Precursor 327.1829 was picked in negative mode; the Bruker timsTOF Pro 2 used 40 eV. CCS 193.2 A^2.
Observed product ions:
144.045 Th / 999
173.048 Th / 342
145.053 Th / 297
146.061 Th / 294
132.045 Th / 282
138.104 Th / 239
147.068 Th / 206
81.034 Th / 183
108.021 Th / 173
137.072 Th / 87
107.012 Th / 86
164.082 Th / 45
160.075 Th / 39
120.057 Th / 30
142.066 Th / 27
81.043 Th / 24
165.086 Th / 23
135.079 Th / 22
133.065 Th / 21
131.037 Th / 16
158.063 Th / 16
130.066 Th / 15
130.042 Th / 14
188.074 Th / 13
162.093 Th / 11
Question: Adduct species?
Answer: [M-H]-
Question: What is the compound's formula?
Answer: C18H24N4O2
Question: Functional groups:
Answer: methoxy; urea; benzene ring; pyrazole
Question: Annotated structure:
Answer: COc1cccc2c1CCN(C(=O)Nc1cnn(CC(C)C)c1)C2
Question: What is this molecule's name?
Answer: 5-methoxy-N-[1-(2-methylpropyl)-1H-pyrazol-4-yl]-1,2,3,4-tetrahydroisoquinoline-2-carboxamide
